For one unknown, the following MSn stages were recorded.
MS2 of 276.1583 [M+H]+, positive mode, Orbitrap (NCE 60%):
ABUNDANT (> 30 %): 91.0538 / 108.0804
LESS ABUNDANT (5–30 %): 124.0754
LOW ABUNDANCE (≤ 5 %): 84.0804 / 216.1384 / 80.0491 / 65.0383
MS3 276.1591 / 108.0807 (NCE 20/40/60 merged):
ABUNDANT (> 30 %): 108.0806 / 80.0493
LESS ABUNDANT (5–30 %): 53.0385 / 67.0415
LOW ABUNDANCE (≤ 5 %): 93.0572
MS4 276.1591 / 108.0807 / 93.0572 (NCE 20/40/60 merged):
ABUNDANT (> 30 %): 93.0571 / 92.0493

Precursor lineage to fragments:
C16H22NO3+, minus C9H12O3 gives C7H10N+, minus CH3 gives C6H7N+
Q: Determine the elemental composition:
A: C16H21NO3
Q: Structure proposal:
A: c1cccc(COC2CN3CCCC3(C(=O)OC)C2)c1
Q: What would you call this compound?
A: Methyl (2R,7aR)-2-(benzyloxy)tetrahydro-1H-pyrrolizine-7a(5H)-carboxylate
